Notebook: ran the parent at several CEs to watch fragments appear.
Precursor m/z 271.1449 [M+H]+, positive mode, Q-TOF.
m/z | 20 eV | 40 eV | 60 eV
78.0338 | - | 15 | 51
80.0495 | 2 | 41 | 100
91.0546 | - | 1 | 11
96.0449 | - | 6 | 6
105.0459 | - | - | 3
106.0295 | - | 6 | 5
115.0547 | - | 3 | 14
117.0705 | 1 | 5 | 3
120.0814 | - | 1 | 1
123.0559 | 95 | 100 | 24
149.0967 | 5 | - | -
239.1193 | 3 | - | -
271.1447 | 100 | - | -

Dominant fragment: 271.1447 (C16H19N2O2+) at low energy, 80.0495 (C5H6N+) at high energy.
Q: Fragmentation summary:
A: 123.0559 C6H7N2O+, 115.0547 C9H7+, 80.0495 C5H6N+, 78.0338 C5H4N+
Q: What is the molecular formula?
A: C16H18N2O2
Q: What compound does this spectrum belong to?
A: N-(1-methoxy-2-phenylpropan-2-yl)pyridine-3-carboxamide
Q: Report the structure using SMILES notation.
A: c1(C(C)(COC)NC(=O)c2cccnc2)ccccc1
